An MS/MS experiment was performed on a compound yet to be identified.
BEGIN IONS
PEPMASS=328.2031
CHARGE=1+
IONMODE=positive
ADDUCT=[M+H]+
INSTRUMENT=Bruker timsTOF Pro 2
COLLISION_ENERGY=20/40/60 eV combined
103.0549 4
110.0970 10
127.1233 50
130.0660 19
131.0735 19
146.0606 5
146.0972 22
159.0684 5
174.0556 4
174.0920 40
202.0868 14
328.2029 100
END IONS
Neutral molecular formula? C19H25N3O2
Compound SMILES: CCOc1cccc2[nH]cc(CC(=O)N3CC4CCN(C)C4C3)c12
